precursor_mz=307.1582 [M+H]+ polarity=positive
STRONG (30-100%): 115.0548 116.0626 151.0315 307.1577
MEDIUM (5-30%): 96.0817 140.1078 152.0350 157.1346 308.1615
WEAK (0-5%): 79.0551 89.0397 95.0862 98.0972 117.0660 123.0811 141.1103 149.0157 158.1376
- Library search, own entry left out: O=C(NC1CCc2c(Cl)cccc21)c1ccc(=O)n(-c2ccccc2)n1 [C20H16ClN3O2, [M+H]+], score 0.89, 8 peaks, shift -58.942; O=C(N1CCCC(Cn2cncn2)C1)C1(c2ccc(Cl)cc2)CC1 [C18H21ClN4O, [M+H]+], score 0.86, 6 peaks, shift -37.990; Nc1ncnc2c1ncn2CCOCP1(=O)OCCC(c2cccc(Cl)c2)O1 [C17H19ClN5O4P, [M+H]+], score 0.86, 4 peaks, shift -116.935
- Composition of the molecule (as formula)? C17H23ClN2O
- SMILES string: O=C(CC1CCCNCC1)NC1CCc2cc(Cl)ccc21
- What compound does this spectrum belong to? 2-(azepan-4-yl)-N-[(1S)-5-chloro-2,3-dihydro-1H-inden-1-yl]acetamide
- MS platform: Bruker timsTOF Pro 2
- Energy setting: stepped 20/40/60 eV
- Collision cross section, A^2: 179.6
